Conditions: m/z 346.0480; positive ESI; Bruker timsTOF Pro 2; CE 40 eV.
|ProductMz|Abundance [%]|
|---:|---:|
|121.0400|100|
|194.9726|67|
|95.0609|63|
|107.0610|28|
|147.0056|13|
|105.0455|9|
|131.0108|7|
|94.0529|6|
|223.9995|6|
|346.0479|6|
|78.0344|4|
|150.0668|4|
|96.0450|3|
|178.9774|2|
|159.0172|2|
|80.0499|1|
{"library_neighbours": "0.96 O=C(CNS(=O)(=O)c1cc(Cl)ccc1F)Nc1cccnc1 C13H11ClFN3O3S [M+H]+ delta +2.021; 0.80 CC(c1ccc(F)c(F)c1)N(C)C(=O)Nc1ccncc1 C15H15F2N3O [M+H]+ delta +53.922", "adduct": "[M+H]+", "candidate_formulas": "C13H10F3N3O3S (+3.6 ppm), C11H12F5N3S2 (+4.2 ppm), C21H9F2NS (-4.8 ppm); 112 CHNOPSFCl formulas within 10 ppm", "formula": "C13H10F3N3O3S", "name": "N-(pyridin-3-yl)-2-(2,4,5-trifluorobenzenesulfonamido)acetamide", "smiles": "O=C(CNS(=O)(=O)c1cc(F)c(F)cc1F)Nc1cccnc1"}
